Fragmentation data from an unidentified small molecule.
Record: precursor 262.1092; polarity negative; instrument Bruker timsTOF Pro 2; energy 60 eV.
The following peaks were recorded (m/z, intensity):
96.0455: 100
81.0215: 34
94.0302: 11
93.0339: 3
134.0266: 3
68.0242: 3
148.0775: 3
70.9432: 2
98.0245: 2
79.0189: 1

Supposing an [M-H]- ion, M works out to 262.1092 + 1.0073 = 263.1165 Da.
Accurate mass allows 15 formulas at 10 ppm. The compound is C14H17NO4 (+2.7 ppm, 7 rings plus double bonds).
So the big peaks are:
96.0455 C5H6NO-, loss of C9H10O3
94.0302 C5H4NO-, loss of C9H12O3
93.0339 C6H5O-, loss of C8H11NO3
Portions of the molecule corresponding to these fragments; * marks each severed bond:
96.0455 *NCc1ccc(*)o1
94.0302 *NCc1ccc(*)o1
It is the C14H17NO4 compound drawn as O=C(CC1=CCCCC1)NCc1ccc(C(=O)O)o1.
